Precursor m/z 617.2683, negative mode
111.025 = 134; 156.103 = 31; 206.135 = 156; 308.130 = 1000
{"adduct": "[2M-H]-", "formula": "C16H20FNO4", "smiles": "O=C(O)CC1CCCN(C(=O)COc2cccc(F)c2)CC1", "name": "2-{1-[2-(3-fluorophenoxy)acetyl]azepan-4-yl}acetic acid", "instrument": "Bruker timsTOF Pro 2", "collision_energy": "stepped 20/40/60 eV", "ccs": "240.7"}
